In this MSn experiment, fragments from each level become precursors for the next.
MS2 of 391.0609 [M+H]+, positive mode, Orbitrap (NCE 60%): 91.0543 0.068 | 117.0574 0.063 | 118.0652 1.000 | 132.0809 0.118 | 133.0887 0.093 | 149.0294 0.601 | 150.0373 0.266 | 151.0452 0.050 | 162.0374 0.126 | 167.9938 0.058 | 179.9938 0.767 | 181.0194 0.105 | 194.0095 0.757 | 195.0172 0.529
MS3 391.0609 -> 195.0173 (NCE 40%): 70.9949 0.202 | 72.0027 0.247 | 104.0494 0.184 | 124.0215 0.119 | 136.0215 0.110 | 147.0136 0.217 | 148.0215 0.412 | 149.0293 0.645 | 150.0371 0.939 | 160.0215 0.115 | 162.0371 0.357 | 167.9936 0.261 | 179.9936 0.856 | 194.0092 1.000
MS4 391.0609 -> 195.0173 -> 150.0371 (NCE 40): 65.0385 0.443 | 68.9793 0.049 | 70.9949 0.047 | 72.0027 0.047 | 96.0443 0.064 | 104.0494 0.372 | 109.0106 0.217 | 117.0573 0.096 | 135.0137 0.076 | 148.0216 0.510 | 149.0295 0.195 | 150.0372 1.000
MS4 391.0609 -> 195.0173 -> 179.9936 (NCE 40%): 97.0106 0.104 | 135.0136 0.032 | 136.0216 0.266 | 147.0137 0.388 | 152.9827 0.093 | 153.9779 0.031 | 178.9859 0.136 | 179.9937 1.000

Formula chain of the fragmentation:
C18H19N2O2S3+ -(C9H10NO2S)-> C9H9NS2+ -(CHS)-> C8H8NS+
C18H19N2O2S3+ -(C9H10NO2S)-> C9H9NS2+ -(CH3)-> C8H6NS2+
1. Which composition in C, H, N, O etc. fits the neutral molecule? C18H18N2O2S3
2. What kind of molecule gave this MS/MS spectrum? Indoles and derivatives
3. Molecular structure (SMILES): Cc1csc(-c2cc(S(=O)(=O)N3c4ccccc4CC3C)c(C)s2)n1
